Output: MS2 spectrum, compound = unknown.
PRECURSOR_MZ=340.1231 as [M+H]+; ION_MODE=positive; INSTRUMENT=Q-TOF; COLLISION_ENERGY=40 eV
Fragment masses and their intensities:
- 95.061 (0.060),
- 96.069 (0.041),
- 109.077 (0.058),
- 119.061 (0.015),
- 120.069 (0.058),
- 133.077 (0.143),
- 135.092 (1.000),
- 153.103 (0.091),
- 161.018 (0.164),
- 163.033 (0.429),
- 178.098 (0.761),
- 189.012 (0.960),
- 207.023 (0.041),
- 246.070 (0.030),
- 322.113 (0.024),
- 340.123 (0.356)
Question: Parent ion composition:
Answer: C17H18N5OS+
Question: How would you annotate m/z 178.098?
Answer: C9H12N3O+
Question: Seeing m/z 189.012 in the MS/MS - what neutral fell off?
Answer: C8H13N3
Question: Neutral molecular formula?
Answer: C17H17N5OS
Question: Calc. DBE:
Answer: 12
Question: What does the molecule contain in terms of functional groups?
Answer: amide, pyridine, imidazole, thiazole
Question: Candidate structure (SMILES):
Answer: Cc1cn2c(n1)CCC(NC(=O)c1csc(-c3ccccn3)n1)C2
